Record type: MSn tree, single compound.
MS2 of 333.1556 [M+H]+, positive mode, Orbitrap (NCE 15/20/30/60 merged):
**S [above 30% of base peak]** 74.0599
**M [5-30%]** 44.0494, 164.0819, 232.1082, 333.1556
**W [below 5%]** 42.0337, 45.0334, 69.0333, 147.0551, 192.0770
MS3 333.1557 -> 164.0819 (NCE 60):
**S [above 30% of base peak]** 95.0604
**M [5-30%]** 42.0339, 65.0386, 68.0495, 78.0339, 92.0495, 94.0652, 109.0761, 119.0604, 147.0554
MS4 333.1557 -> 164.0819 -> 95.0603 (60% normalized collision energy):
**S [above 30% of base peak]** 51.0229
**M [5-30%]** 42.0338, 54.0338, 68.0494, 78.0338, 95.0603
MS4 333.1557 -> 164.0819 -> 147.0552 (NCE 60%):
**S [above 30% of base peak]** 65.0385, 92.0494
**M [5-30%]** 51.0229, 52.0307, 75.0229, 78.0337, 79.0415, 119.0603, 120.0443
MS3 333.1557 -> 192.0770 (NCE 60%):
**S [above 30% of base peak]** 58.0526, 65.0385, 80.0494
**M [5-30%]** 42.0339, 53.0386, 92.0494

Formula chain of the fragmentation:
C16H21N4O4+ -(C8H11NO3)-> C8H10N3O+ -(C3H3NO)-> C5H7N2+
C16H21N4O4+ -(C8H11NO3)-> C8H10N3O+ -(H3N)-> C8H7N2O+
C16H21N4O4+ -(C7H11NO2)-> C9H10N3O2+
Formula	C16H20N4O4
Smiles	COCC(N)C(=O)Nc1ccc(OCc2noc(C3CC3)n2)cc1
